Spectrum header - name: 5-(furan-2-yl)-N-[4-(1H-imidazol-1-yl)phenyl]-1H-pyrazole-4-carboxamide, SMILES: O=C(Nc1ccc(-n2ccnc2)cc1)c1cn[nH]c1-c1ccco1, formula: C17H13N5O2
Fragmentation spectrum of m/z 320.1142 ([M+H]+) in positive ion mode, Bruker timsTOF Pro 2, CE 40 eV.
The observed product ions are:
132.0683, 13 | 133.0767, 14 | 159.0797, 39 | 160.0874, 92 | 161.0352, 57 | 161.0719, 36
186.0667, 100 | 320.1144, 59
